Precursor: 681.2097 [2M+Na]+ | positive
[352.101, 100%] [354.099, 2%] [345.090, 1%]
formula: C15H20FNO4S
instrument: Bruker timsTOF Pro 2
collision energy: stepped 20/40/60 eV
ccs: 246.0
